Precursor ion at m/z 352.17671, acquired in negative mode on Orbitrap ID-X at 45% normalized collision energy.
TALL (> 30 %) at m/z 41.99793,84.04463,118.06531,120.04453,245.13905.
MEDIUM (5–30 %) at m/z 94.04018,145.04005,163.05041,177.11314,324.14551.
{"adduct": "[M-H]-", "formula": "C19H23N5O2", "smiles": "c1cncc(C2OCCC2C(=O)NC2CCCN(c3cccnn3)C2)c1"}
